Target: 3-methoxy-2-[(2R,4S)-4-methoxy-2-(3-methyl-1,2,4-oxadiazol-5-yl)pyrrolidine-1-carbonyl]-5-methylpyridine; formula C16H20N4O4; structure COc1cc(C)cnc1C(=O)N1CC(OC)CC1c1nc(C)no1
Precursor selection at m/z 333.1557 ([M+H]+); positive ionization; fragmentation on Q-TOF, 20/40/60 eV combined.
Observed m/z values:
strong (>30%): 92.050 [C6H6N+] 150.056 [C8H8NO2+]
medium (5-30%): 333.156 [C16H21N4O4+] 122.061 [C7H8NO+] 249.124 [C13H17N2O3+]
weak (<5%): 65.039 [C5H5+] 168.066
Ion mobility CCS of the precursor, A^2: 173.5
